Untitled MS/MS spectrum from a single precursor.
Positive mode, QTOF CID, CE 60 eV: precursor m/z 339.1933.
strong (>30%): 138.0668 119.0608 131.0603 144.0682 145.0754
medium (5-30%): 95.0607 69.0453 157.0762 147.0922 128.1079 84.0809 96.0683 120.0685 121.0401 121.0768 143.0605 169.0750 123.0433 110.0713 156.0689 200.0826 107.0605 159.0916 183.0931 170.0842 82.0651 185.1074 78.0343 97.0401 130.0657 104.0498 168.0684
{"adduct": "[M+H]+", "formula": "C18H22N6O", "smiles": "Cc1n[nH]c(C)c1NC(=O)N1CCC(c2c[nH]c3ncccc23)CC1", "name": "N-(3,5-dimethyl-1H-pyrazol-4-yl)-4-{1H-pyrrolo[2,3-b]pyridin-3-yl}piperidine-1-carboxamide"}
